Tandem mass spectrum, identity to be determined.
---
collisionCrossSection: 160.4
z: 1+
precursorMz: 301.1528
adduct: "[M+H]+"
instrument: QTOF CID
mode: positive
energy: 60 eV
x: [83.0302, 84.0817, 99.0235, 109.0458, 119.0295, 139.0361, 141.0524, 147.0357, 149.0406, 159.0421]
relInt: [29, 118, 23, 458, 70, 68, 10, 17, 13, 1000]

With [M+H]+ as the ion type, we get M = 301.1528 - 1.0073 = 300.1455.
For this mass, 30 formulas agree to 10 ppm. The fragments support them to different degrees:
C10H17FN8O2 -1.1 ppm, 99%
C15H19F3N2O +1.9 ppm, 99%
C13H16N8O +2.7 ppm, 67%
C9H24N4O5S -4.1 ppm, 67%
Both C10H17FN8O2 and C15H19F3N2O rationalize the MS/MS pattern to the same extent, and the correct formula is C15H19F3N2O (+1.9 ppm, RDBE 6).
The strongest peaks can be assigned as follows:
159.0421 C8H6F3+, loss of C7H14N2O
119.0295 C8H4F+, loss of C7H16F2N2O
84.0817 C5H10N+, loss of C10H10F3NO
Substructures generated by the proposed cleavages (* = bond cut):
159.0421 *Cc1cccc(C(F)(F)F)c1
Matched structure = 1-{3-[(methylamino)methyl]pyrrolidin-1-yl}-2-[3-(trifluoromethyl)phenyl]ethan-1-one, C15H19F3N2O, CNCC1CCN(C(=O)Cc2cccc(C(F)(F)F)c2)C1
